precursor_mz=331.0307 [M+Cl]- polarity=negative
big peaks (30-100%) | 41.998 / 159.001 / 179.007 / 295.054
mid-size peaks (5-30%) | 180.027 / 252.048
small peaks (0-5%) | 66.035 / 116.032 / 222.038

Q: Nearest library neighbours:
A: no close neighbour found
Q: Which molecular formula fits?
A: C10H11F3N2O5
Q: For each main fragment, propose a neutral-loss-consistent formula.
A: 295.054 C10H10F3N2O5-, 252.048 C9H9F3NO4-, 41.998 CNO-
Q: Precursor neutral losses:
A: ClH (hydrogen chloride) to 295.054
Q: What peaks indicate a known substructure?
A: 41.998 = cyanate
Q: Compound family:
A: Pyrimidine nucleosides / Pyrimidine 2-deoxyribonucleosides
Q: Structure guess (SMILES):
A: O=c1[nH]c(=O)n(C2CC(O)C(CO)O2)cc1C(F)(F)F
Q: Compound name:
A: Trifluridine
Q: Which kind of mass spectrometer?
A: Orbitrap ID-X, MSn scans merged into one pseudo-MS2
Q: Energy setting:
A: NCE 15/20/40/60 merged
